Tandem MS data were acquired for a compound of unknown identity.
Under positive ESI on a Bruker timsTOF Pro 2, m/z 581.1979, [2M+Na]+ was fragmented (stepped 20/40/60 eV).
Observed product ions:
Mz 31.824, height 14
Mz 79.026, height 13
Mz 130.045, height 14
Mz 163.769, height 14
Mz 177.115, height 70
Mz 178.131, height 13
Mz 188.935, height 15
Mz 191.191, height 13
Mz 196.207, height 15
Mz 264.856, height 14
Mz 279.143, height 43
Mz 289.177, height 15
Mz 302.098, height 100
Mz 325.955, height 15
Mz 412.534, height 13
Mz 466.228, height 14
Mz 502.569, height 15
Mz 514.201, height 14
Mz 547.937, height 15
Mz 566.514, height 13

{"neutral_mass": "279.1041", "fragments": "130.045 C4H8N3S+", "formula": "C13H17N3O2S", "rdbe": "7", "smiles": "Cc1ccc(S(=O)(=O)Cc2nnc(C)n2C)cc1C"}
